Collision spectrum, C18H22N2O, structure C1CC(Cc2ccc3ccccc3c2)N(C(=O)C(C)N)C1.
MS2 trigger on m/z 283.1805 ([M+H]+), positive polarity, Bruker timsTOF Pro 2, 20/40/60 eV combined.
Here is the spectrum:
# big peaks
212.1447
# mid-size peaks
70.0662; 141.0705; 283.1813
# small peaks
115.0548; 152.0626; 165.0705; 167.0864; 195.1174
